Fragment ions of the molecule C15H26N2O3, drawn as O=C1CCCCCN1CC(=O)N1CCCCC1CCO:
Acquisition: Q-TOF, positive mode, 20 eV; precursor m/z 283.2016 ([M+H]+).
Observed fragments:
strong: 154.087; 283.202. medium: 112.113; 126.092; 130.124; 265.192.
